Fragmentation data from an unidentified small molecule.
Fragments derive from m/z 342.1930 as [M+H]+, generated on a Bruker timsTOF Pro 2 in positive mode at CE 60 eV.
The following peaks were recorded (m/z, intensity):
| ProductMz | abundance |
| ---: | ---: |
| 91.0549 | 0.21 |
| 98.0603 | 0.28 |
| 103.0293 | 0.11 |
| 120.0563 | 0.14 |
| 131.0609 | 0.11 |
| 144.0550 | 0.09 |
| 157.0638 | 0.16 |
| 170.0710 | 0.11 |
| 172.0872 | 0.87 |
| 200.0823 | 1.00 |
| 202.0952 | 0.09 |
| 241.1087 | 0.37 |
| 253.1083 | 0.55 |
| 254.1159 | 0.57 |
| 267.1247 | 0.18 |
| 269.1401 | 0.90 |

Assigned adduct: [M+H]+. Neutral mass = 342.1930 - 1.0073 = 341.1857 Da.
Accurate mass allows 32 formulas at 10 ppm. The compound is C18H23N5O2 (+1.6 ppm, 10 rings plus double bonds).
Which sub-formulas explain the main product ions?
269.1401 C15H17N4O+, loss of C3H7NO
267.1247 C15H15N4O+, loss of C3H9NO
253.1083 C14H13N4O+, loss of C4H11NO
241.1087 C13H13N4O+, loss of C5H11NO
200.0823 C11H10N3O+, loss of C7H14N2O
172.0872 C10H10N3+, loss of C8H14N2O2
98.0603 C5H8NO+, loss of C13H16N4O
Spectrum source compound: CCc1cc(=O)[nH]c(-c2ccc(N3CCCC3C(=O)N(C)C)nc2)n1, C18H23N5O2.
